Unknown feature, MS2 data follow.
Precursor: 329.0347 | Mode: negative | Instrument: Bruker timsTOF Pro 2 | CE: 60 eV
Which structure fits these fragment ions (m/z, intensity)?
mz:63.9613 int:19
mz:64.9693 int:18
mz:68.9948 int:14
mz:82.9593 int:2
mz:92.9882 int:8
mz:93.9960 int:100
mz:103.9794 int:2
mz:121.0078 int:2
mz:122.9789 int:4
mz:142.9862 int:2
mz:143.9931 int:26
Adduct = [M-H]-
Formula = C11H14ClF3N2O2S
Smiles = CN(CCc1ccc(Cl)cc1)S(=O)(=O)NCC(F)(F)F
